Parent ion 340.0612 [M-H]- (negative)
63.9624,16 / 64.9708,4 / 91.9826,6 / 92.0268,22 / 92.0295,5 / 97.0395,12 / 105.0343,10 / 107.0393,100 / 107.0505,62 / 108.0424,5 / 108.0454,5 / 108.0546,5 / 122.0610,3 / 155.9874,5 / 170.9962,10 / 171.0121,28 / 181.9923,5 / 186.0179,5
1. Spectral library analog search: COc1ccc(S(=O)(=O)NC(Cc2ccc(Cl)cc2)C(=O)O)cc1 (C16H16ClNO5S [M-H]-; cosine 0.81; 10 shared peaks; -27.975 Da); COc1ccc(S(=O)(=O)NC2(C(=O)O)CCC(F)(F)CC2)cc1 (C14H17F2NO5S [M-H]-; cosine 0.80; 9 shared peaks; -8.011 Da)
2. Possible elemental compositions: C13H15N3O6S (+0.9 ppm), C11H12ClF4N5O (+5.4 ppm), C7H15ClF3N5O5 (-8.5 ppm); 97 CHNOPSFCl formulas within 10 ppm
3. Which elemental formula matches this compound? C13H15N3O6S
4. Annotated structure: COc1cc(S(=O)(=O)NCCc2nc(C)no2)ccc1C(=O)O
5. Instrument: Bruker timsTOF Pro 2
6. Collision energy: 60 eV
7. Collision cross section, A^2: 176.8
